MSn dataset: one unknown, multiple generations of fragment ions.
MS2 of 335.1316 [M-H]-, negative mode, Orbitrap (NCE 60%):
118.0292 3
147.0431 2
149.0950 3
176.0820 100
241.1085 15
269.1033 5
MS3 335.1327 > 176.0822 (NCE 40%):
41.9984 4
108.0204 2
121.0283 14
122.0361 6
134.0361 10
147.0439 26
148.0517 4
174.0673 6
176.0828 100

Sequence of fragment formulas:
C16H17F2N4O2- -(C7H7F2NO)-> C9H10N3O-
{"formula": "C16H18F2N4O2", "smiles": "O=C(Nc1cc(C2CCCC2)[nH]n1)c1ccc(OCC(F)F)nc1"}
